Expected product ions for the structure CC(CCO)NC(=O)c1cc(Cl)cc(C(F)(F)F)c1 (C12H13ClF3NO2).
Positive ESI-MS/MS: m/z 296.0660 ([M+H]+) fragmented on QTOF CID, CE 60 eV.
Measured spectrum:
128.991 2
143.011 3
144.019 11
158.982 2
178.988 100
206.982 11
CCS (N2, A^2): 165.3
